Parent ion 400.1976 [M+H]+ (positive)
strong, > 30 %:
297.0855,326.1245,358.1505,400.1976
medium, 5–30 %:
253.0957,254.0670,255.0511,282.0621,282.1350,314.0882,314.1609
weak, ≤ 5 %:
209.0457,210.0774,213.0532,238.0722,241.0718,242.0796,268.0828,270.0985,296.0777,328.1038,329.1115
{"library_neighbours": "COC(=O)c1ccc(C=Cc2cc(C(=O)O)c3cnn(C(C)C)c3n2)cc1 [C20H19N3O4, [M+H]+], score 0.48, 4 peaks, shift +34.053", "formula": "C20H25N5O4", "precursor_ion": "C20H26N5O4+", "groups": "carboxylic acid; lactam; methoxy; aniline nitrogen; benzene ring; pyrimidine", "smiles": "CCC1C(=O)N(C)c2cnc(Nc3ccc(C(=O)O)cc3OC)nc2N1C(C)C", "instrument": "Orbitrap ID-X, MSn scans merged into one pseudo-MS2", "collision_energy": "NCE 20/40/45/60 merged"}
